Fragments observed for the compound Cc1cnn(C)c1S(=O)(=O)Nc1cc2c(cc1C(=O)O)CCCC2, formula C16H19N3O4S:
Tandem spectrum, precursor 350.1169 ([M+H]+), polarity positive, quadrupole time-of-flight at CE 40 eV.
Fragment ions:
FAINT (up to 5%) at m/z 97.0767 241.1343.
MODERATE (5 to 30%) at m/z 146.0971 192.0488 225.1070 250.0511 252.1144 268.1452 332.1079.
INTENSE (over 30%) at m/z 173.0844 191.0949 253.1219.
